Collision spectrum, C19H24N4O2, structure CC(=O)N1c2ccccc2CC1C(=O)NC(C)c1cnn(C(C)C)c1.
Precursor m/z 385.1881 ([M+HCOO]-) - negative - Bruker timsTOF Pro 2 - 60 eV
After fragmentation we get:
strong (>30%): 110.0720 116.0499
medium (5-30%): 93.0451 109.0758 125.1091 144.0454
weak (<5%): 161.0698
CCS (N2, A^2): 194.9
